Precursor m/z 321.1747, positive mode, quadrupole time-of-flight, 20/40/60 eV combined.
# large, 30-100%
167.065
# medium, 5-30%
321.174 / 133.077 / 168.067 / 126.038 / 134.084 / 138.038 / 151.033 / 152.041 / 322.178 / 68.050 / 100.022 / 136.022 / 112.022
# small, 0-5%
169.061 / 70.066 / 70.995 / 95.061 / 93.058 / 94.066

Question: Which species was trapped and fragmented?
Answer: [M+H]+
Question: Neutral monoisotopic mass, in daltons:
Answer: 320.1671
Question: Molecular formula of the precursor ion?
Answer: C16H25N4OS+
Question: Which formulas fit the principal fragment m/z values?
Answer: 167.065 C8H11N2S+, 151.033 C7H7N2S+, 138.038 C7H8NS+, 134.084 C8H10N2+, 133.077 C8H9N2+
Question: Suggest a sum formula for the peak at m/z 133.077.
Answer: C8H9N2+
Question: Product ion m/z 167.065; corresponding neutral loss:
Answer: C8H14N2O
Question: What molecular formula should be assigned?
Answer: C16H24N4OS
Question: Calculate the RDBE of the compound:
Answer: 7
Question: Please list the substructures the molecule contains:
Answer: lactam; tertiary amine; aniline nitrogen; piperazine; thiazole
Question: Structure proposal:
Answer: CN(c1nc(CN2CC(=O)NC3CCCCC32)cs1)C1CC1
